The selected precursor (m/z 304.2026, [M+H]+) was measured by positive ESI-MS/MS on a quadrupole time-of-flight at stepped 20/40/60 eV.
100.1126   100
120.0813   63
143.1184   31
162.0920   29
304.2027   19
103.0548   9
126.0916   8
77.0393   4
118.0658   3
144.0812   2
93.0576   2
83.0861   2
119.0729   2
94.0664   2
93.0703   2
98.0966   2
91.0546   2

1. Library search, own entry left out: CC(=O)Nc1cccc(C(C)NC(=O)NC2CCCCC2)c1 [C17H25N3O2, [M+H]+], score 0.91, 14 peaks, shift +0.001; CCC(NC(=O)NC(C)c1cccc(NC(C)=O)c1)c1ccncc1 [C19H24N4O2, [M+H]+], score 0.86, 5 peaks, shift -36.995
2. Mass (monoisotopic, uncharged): 303.1947
3. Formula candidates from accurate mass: C14H26FN3O3 (-1.6 ppm), C17H25N3O2 (+2.1 ppm), C15H30NO3P (-3.3 ppm), C12H25F4N3O (+6.4 ppm); 10 CHNOPSFCl formulas within 10 ppm
4. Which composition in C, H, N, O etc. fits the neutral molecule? C17H25N3O2
5. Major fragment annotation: 143.1184 C7H15N2O+; 120.0813 C8H10N+; 100.1126 C6H14N+
6. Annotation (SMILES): CC(=O)Nc1cccc(C(C)NC(=O)N2CCCCCC2)c1
